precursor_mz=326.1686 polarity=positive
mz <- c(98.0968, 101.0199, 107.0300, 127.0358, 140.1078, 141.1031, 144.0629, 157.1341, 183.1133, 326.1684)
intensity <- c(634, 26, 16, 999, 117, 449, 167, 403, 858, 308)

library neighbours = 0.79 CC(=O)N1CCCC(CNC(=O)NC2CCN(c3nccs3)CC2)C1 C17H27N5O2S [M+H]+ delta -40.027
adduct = [M+H]+
formula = C16H21F2N3O2
fragments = 183.1133 C9H15N2O2+; 157.1341 C8H17N2O+; 141.1031 C7H13N2O+; 127.0358 C7H5F2+; 98.0968 C6H12N+
smiles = CC(=O)N1CCC(CNC(=O)NCc2cc(F)ccc2F)CC1
instrument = Bruker timsTOF Pro 2
collision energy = stepped 20/40/60 eV
